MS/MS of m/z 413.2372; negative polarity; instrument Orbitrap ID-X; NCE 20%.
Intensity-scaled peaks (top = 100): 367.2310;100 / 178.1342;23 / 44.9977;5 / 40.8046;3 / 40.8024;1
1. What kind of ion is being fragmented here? [M+HCOO]-
2. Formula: C19H30F2N4O
3. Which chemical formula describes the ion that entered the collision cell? C20H31F2N4O3-
4. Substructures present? urea; pyrazole
5. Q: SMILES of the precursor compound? Cc1cn(C2CCCCC2)nc1NC(=O)NC(C)C1CCC(F)(F)CC1
